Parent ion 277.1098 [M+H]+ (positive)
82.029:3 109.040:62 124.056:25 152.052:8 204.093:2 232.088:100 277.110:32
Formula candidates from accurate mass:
C13H13FN4O2 (+1.0 ppm), C15H17ClN2O (-1.5 ppm), C8H16F4N4S (-2.4 ppm), C10H17ClF4N2 (+3.2 ppm), C10H19F3O3S (+6.6 ppm); 29 CHNOPSFCl formulas within 10 ppm
MolecularFormula:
C13H13FN4O2
Molecular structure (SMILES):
Cn1cc(C(=O)NC(C(N)=O)c2ccc(F)cc2)cn1
Which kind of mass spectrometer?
Bruker timsTOF Pro 2
Collision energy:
20 eV
Collision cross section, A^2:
238.1
